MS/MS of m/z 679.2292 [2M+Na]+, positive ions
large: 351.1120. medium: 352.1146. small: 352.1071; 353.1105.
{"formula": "C13H20N4O4S", "instrument": "Bruker timsTOF Pro 2", "collision_energy": "20/40/60 eV combined", "ccs": "265.6"}
